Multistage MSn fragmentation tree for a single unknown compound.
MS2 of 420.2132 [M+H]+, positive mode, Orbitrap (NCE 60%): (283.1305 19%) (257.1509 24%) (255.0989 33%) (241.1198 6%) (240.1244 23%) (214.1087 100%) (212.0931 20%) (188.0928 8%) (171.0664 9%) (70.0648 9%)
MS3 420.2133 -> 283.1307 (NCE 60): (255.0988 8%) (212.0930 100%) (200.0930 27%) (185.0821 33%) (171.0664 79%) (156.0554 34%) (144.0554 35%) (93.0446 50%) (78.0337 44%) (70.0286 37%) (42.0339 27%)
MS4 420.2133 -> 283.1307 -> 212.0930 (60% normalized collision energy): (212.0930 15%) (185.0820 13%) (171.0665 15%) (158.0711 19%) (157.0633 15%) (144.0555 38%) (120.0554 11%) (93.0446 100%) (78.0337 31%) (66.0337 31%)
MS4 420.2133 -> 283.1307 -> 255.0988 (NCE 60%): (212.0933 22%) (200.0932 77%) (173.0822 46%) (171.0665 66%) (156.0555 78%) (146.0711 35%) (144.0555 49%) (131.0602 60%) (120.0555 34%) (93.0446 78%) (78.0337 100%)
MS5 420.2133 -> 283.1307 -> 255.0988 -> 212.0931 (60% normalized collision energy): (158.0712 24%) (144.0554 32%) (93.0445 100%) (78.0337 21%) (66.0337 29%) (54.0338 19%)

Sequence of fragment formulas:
C22H26N7O2+ -(C8H11NO)-> C14H15N6O+ -(C3H5NO)-> C11H10N5+
C22H26N7O2+ -(C8H11NO)-> C14H15N6O+ -(C2H4)-> C12H11N6O+ -(CHNO)-> C11H10N5+
Q: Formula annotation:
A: C22H25N7O2
Q: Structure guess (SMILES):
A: CCOc1ccccc1NC(=O)N1CCN(c2ccc(Nc3cccnc3)nn2)CC1
